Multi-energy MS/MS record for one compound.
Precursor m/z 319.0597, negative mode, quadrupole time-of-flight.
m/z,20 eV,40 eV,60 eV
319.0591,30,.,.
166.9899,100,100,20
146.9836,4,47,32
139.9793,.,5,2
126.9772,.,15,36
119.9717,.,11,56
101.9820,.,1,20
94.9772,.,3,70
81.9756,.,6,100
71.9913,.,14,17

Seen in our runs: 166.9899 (C4H2F3N2S-) tops the low-energy scan, 81.9756 (C3NS-) tops the high-energy scan.
1. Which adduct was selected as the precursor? [M-H]-
2. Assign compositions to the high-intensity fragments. 166.9899 C4H2F3N2S-, 146.9836 C4HF2N2S-, 126.9772 C4FN2S-, 81.9756 C3NS-
3. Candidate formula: C10H11F3N6OS
4. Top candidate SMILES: Cc1nnc(CNC(=O)Nc2nc(C(F)(F)F)cs2)n1C
5. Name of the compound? 3-[(4,5-dimethyl-4H-1,2,4-triazol-3-yl)methyl]-1-[4-(trifluoromethyl)-1,3-thiazol-2-yl]urea
